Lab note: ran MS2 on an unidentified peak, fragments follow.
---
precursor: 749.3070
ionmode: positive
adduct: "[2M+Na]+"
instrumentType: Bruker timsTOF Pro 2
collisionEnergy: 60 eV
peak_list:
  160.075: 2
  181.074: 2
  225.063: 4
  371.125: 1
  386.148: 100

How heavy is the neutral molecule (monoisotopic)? 363.1583. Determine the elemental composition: C21H21N3O3. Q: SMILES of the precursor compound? N(C(=O)Cc1c[nH]c2ccc(OC)cc12)c1ccccc1N1CCCC1=O.
